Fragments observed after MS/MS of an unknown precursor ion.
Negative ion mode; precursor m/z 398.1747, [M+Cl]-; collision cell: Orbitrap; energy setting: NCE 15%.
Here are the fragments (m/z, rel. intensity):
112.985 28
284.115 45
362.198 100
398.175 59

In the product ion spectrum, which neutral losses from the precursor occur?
ClH (hydrogen chloride) to 362.198
Molecular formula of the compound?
C21H25N5O
Structural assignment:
O=C(Nc1ccc2[nH]ncc2c1)C1CCn2c(cnc2C2CCCCC2)C1
